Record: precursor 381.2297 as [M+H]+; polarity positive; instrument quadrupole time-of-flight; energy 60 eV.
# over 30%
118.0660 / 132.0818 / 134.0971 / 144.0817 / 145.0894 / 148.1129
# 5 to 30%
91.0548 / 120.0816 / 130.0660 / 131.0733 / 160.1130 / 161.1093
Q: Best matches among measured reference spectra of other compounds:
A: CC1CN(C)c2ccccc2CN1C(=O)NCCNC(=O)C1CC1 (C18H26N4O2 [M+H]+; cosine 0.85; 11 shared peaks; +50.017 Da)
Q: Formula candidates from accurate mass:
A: C15H28N10S (+1.3 ppm), C22H28N4O2 (+3.1 ppm), C19H38ClO3P (-6.0 ppm), C19H34F2O3S (+7.2 ppm); 41 CHNOPSFCl formulas within 10 ppm
Q: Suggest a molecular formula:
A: C22H28N4O2
Q: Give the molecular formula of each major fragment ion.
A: 148.1129 C10H14N+; 145.0894 C10H11N+; 144.0817 C10H10N+; 134.0971 C9H12N+; 132.0818 C9H10N+
Q: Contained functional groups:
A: amide, tertiary amine, aniline nitrogen, benzene ring
Q: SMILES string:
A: CC1CN(C)c2ccccc2CN1CC(=O)Nc1cccc(C(=O)N(C)C)c1
